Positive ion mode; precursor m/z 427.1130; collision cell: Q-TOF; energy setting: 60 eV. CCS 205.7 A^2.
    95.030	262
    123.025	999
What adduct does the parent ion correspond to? [M+H]+
Formulas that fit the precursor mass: C22H19FN2O4S (+1.8 ppm), C12H26ClF2N4O4PS (-2.8 ppm), C14H16ClFN10O3 (-5.2 ppm), C15H21F6O5P (+6.2 ppm); 275 CHNOPSFCl formulas within 10 ppm
Give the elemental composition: C22H19FN2O4S
Top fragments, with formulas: 123.025 C7H4FO+; 95.030 C6H4F+
Tentative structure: Cc1cc(NC(=O)c2cccc(F)c2)sc1C(=O)N1CCOc2cc(O)ccc2C1
